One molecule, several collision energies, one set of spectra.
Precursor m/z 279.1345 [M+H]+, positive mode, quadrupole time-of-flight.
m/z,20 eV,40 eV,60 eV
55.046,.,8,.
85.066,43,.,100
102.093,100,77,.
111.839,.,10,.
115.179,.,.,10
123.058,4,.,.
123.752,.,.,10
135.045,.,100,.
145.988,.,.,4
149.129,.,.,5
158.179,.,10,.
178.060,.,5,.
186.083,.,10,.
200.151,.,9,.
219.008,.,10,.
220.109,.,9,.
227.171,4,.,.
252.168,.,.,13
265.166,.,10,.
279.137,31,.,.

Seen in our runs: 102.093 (C5H12NO+) tops the low-energy scan, 85.066 (C5H9O+) tops the high-energy scan.
Deduce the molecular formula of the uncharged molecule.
C14H18N2O4
Proposed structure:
O=C(NCc1ccc(C(=O)O)cc1)NC1CCCOC1
